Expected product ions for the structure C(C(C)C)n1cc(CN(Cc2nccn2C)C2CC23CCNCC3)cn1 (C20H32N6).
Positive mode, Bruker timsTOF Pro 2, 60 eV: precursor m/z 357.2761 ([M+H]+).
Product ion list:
ABUNDANT (> 30 %): 81.0448 [C4H5N2+] | LESS ABUNDANT (5–30 %): 137.1079 [C8H13N2+] 95.0604 [C5H7N2+]
Collision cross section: 190.4
